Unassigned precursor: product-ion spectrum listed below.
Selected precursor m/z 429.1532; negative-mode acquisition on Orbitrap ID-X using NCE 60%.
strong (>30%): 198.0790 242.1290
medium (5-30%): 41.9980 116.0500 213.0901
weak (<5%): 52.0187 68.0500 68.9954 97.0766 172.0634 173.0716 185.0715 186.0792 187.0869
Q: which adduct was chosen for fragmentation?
[M-H]-
What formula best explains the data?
C22H21F3N4O2
What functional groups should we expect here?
lactam, urea, benzene ring, piperidine, trifluoromethyl
Which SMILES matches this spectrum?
N1=C(c2cccc(C)c2)C(=O)NC12CCN(C(=O)Nc1ccccc1C(F)(F)F)CC2
